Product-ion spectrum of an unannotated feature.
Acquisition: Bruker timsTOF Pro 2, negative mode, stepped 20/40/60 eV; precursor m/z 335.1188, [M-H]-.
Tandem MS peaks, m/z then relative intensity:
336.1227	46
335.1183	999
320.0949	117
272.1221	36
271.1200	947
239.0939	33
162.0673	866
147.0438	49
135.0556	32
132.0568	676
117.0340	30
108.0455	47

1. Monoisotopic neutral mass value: 336.1256
2. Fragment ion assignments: 320.0949 C14H16N4O3S-, 271.1200 C14H15N4O2-, 162.0673 C8H8N3O-, 132.0568 C7H6N3-, 108.0455 C6H6NO-
3. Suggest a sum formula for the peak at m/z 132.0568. C7H6N3-
4. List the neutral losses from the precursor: CH3 (a methyl radical) to 320.0949
5. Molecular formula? C15H20N4O3S
6. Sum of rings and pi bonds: 8
7. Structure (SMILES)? COc1c(C(=O)NCC2(S(C)=O)CCC2)cnc2c1cnn2C
